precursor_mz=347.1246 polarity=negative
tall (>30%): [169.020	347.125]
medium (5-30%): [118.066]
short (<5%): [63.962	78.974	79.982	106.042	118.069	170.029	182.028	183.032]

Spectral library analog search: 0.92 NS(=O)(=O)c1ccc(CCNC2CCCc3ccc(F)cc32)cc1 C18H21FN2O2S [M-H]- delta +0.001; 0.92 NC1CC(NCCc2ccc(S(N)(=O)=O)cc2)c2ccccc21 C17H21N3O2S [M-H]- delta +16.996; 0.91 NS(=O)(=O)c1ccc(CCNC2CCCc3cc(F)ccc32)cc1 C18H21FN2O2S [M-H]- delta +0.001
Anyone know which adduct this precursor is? [M-H]-
Neutral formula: C18H21FN2O2S
Elucidated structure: CC1Cc2ccc(F)cc2C1NCCc1ccc(S(N)(=O)=O)cc1
MS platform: Bruker timsTOF Pro 2
CE: 40 eV
CCS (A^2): 186.4
